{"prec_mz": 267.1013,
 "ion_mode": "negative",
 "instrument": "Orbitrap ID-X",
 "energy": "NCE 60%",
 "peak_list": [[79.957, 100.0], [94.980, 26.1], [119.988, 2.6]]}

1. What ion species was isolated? [M-H]-
2. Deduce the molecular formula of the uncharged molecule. C9H20N2O5S
3. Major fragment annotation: 94.980 CH3O3S-; 79.957 O3S-
4. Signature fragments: 79.957 = SO3 radical anion
5. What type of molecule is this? Piperazines
6. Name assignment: HEPPSO
7. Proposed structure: C1CN(CC(O)CS(=O)(=O)O)CCN1CCO
